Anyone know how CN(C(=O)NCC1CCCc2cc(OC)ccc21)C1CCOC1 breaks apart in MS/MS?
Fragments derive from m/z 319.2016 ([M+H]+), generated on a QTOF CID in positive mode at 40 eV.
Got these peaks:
(91.055, 3) "C7H7+"
(102.092, 6) "C5H12NO+"
(105.070, 3) "C8H9+"
(121.065, 9) "C8H9O+"
(128.071, 6) "C6H10NO2+"
(133.065, 4) "C9H9O+"
(145.065, 3) "C10H9O+"
(146.073, 10) "C10H10O+"
(147.081, 10) "C10H11O+"
(160.089, 23) "C11H12O+"
(173.097, 2) "C12H13O+"
(175.113, 100) "C12H15O+"
CCS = 173.2
